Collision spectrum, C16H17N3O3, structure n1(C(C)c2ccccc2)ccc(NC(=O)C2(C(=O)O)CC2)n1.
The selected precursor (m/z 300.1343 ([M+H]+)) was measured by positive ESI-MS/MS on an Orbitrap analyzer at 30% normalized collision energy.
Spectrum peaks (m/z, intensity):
{105.0696, 100}; {85.0645, 68}; {196.0718, 54}; {84.0553, 42}; {188.0820, 35}; {178.0611, 30}; {119.0601, 15}; {300.1337, 12}; {67.0539, 8}; {113.0231, 6}; {96.0805, 6}; {155.0006, 6}; {57.0697, 4}
